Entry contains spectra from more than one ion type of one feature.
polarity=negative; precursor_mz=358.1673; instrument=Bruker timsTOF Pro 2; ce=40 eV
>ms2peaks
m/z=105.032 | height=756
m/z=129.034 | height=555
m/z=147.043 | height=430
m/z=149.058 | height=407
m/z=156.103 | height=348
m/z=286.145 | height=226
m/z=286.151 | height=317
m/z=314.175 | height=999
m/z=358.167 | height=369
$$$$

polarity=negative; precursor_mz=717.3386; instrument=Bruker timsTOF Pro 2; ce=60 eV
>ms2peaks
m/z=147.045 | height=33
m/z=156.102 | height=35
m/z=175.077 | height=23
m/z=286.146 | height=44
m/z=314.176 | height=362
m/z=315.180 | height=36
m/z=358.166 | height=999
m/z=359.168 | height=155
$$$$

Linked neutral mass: 359.1746 from 358.1673 as [M-H]-, 359.1729 from 717.3386 as [2M-H]-
What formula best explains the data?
C20H25NO5
For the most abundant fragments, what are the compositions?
from the [M-H]- precursor, 314.175 C19H24NO3-; 156.103 C8H14NO2-; 147.043 C9H7O2-; 129.034 C9H5O-; 105.032 C7H5O-
Annotation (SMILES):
C1CCCN(C(=O)C2CC2c2ccc3c(c2)OCCO3)C1CCC(=O)O
Compound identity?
3-{1-[2-(2,3-dihydro-1,4-benzodioxin-6-yl)cyclopropanecarbonyl]piperidin-2-yl}propanoic acid
